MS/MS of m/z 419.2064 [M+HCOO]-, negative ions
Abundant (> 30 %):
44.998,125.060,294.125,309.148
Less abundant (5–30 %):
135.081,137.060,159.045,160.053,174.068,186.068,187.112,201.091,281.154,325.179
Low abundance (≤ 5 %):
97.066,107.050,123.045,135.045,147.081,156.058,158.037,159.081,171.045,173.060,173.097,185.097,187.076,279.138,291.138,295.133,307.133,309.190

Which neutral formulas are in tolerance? C11H32ClN8O2P (+2.0 ppm), C22H30O5 (-3.0 ppm), C17H34Cl2F2N2 (+4.0 ppm), C18H31F5S (+4.1 ppm); 27 CHNOPSFCl formulas within 5 ppm. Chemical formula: C22H30O5. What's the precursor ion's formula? C23H31O7-. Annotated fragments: 309.148 C20H21O3-, 294.125 C19H18O3-, 125.060 C7H9O2-. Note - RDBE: 8. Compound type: Hydroxysteroids. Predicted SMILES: C1(=O)C=CC2(C)C(=C1)C(C)CC1C2C(O)CC2(C)C1CCC2(O)C(=O)CO. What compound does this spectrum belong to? methylprednisolone. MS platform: Orbitrap ID-X. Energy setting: NCE 60%.
